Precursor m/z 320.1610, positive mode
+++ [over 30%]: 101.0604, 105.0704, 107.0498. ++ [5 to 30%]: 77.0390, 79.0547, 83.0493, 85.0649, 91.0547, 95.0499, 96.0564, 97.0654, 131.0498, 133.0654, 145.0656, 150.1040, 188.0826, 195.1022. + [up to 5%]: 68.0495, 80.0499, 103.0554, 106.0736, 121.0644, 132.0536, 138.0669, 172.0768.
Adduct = [M+H]+
Neutral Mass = 319.1532
Candidate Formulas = C16H21N3O4 (+1.6 ppm), C11H21F4N3O3 (+5.7 ppm), C17H22FN3S (+5.9 ppm); 30 CHNOPSFCl formulas within 10 ppm
Formula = C16H21N3O4
Precursor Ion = C16H22N3O4+
Fragments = 107.0498 C7H7O+; 105.0704 C8H9+; 101.0604 C5H9O2+; 95.0499 C6H7O+; 83.0493 C5H7O+
Smiles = OCc1cccc(OCc2cn(CC3(O)CCCOC3)nn2)c1
Instrument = Bruker timsTOF Pro 2
Collision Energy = 40 eV
Ccs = 174.6
